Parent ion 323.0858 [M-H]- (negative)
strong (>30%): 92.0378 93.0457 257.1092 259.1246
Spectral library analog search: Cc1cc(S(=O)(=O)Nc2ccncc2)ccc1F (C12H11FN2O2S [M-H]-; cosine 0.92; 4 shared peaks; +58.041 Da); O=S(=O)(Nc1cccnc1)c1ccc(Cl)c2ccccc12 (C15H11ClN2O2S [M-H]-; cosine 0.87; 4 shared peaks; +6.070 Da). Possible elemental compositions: C10H17F5N2O2S (0.0 ppm), C18H16N2O2S (-0.5 ppm), C10H20N4O4S2 (+1.5 ppm), C13H19F2O5P (-2.3 ppm); 37 CHNOPSFCl formulas within 5 ppm. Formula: C18H16N2O2S. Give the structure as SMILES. Cc1ccc(-c2ccc(S(=O)(=O)Nc3cccnc3)cc2)cc1. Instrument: Orbitrap ID-X. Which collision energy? 60% (normalized).
